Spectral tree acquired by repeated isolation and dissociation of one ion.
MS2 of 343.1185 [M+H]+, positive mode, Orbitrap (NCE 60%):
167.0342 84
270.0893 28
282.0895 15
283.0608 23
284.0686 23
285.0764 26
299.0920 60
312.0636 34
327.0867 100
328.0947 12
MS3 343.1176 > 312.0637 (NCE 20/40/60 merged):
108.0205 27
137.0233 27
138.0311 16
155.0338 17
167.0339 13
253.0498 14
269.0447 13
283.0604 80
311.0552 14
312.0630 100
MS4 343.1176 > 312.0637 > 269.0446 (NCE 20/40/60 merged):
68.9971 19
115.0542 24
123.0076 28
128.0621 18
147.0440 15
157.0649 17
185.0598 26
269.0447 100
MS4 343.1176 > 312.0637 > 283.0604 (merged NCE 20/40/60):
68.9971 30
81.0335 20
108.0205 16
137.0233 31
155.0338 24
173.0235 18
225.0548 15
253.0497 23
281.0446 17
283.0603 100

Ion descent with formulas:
C19H19O6+ -(C2H7)-> C17H12O6+ -(C2H3O)-> C15H9O5+
C19H19O6+ -(C2H7)-> C17H12O6+ -(CHO)-> C16H11O5+
- Based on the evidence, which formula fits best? C19H18O6
- Classification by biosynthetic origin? Shikimates and Phenylpropanoids / Flavonoids / Flavones
- 2D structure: COc1cc(OC)c2c(=O)cc(-c3ccc(OC)c(OC)c3)oc2c1
- What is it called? 5,7,3',4'-Tetramethoxyflavone
- Organism(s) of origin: Kaempferia parviflora, Boesenbergia rotunda, Piper porphyrophyllum and others
